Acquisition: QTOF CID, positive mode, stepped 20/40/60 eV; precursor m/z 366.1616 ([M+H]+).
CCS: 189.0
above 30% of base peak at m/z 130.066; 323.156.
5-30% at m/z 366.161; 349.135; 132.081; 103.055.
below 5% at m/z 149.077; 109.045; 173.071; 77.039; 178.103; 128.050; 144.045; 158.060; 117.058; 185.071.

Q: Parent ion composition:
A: C21H21FN3O2+
Q: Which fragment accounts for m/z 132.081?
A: C9H10N+
Q: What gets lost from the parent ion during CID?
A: H3N (ammonia) to 349.135, CHNO (isocyanic acid) to 323.156
Q: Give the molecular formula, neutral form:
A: C21H20FN3O2
Q: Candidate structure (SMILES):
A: NC(=O)c1cn(CC(=O)N2CCC(c3cccc(F)c3)C2)c2ccccc12
